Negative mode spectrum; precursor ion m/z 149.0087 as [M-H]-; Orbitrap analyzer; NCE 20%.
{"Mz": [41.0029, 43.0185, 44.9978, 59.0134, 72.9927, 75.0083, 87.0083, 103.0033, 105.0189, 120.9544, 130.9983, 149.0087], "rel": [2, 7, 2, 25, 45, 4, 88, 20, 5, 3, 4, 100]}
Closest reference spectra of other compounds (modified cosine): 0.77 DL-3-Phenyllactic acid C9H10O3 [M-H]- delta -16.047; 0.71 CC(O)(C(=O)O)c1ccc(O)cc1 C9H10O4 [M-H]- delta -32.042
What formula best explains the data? C4H6O6
Which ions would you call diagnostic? 59.0134 = acetate or sugar cross-ring ion
Compound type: Carbohydrates and carbohydrate conjugates
Biosynthetic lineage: Fatty acids; Fatty Acids and Conjugates; Hydroxy fatty acids
Name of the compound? Tartaric acid
Structure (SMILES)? O=C(O)C(O)C(O)C(=O)O
